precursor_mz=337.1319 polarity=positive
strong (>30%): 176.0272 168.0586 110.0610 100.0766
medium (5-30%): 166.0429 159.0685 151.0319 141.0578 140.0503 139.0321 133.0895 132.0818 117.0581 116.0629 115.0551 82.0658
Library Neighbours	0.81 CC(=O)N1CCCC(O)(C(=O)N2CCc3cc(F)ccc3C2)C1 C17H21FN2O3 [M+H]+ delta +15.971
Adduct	[M+H]+
Candidate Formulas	C14H24O7S (+1.0 ppm), C17H21ClN2O3 (+1.6 ppm), C13H14F2N8O (-3.7 ppm), C20H17FN2O2 (-8.3 ppm), C21H21O2P (-9.8 ppm); 66 CHNOPSFCl formulas within 10 ppm
Formula	C17H21ClN2O3
Fragments	176.0272 C10H7ClN+, 168.0586 C9H11ClN+, 116.0629 C9H8+, 110.0610 C6H8NO+, 100.0766 C5H10NO+
Smiles	CC(=O)N1CCCC(O)(C(=O)N2CCc3cc(Cl)ccc3C2)C1
Instrument	Bruker timsTOF Pro 2
Collision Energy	60 eV
Ccs	178.3
